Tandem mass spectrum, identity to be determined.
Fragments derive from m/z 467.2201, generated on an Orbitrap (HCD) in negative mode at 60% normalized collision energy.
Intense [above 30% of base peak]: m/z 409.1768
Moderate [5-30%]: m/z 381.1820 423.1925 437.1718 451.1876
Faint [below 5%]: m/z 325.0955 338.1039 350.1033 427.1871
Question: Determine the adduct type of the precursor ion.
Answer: [M-H]-
Question: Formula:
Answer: C27H28N6O2
Question: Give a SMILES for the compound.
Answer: c1(N2CCN(C)CC2)ccc2nc(-c3ccc4nc(-c5ccc(OC)c(OC)c5)[nH]c4c3)[nH]c2c1
